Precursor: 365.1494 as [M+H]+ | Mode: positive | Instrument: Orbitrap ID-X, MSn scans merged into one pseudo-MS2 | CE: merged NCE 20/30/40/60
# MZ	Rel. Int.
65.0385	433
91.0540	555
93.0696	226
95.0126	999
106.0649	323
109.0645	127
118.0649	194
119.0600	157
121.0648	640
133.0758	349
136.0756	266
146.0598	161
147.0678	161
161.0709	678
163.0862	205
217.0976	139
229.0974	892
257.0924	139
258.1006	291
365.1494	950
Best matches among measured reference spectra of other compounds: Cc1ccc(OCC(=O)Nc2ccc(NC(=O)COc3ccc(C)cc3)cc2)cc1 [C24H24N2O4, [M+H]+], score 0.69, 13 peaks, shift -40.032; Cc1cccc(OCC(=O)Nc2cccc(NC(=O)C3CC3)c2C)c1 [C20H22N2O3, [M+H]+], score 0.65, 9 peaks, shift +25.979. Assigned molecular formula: C21H20N2O4. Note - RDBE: 13. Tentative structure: Cc1ccc(OCC(=O)Nc2ccc(NC(=O)c3ccco3)c(C)c2)cc1. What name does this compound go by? N-(2-methyl-4-{[(4-methylphenoxy)acetyl]amino}phenyl)-2-furamide.
